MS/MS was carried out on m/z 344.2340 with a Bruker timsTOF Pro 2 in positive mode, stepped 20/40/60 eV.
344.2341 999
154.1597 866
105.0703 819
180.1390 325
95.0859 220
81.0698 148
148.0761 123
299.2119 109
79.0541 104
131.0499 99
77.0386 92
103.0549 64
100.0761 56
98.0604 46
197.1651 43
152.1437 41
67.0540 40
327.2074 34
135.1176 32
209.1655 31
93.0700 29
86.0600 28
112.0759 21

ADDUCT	[M+H]+
FORMULA	C20H29N3O2
FRAGMENTS	180.1390 C11H18NO+, 154.1597 C10H20N+, 105.0703 C8H9+, 95.0859 C7H11+, 81.0698 C6H9+
SMILES	C1CCC(C2CCCC2)CN1C(=O)NCc1ccc(CC(N)=O)cc1
NAME	N-{[4-(carbamoylmethyl)phenyl]methyl}-3-cyclopentylpiperidine-1-carboxamide
